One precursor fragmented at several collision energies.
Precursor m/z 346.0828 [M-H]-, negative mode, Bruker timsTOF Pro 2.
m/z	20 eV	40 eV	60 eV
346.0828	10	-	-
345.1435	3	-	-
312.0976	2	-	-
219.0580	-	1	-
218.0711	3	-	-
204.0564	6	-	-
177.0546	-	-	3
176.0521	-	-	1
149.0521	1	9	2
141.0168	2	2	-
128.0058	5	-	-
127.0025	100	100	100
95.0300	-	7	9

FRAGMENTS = 127.0025 C6H4FS-
FORMULA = C17H15F2N3OS
SMILES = Cn1c(CNC(=O)CSc2ccc(F)cc2)nc2cc(F)ccc21
